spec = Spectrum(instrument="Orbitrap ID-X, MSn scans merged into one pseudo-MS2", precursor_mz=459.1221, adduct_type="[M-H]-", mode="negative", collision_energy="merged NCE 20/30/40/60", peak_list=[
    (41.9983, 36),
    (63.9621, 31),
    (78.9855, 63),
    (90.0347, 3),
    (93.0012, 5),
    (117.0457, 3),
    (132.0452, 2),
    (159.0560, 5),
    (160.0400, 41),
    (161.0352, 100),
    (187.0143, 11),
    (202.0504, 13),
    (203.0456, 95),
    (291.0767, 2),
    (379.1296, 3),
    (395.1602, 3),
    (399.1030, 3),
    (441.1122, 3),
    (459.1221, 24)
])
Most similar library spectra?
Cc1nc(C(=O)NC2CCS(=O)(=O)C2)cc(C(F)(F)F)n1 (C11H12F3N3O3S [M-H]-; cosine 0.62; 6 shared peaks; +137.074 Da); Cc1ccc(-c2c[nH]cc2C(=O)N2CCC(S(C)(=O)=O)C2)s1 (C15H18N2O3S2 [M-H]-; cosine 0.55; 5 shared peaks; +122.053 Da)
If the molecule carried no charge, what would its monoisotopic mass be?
460.1304
Formula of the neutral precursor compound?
C22H24N2O7S
Any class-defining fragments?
41.9983 = cyanate
Which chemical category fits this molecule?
Isoindoles and derivatives / Isoindolines
Structure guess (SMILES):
CCOc1cc(C(CS(C)(=O)=O)N2C(=O)c3cccc(NC(C)=O)c3C2=O)ccc1OC
Proper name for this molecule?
Apremilast
